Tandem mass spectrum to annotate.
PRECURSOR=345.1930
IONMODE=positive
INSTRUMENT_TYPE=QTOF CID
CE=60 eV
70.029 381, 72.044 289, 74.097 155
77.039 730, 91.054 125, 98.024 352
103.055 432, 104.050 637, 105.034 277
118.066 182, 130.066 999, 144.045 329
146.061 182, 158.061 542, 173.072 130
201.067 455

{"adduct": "[M+H]+", "precursor_ion": "C18H25N4O3+", "formula": "C18H24N4O3", "groups": "amide; urea; benzene ring", "smiles": "CCC(C)NC(=O)CCNC(=O)NCc1cc(-c2ccccc2)no1", "name": "N-(butan-2-yl)-3-({[(3-phenyl-1,2-oxazol-5-yl)methyl]carbamoyl}amino)propanamide"}
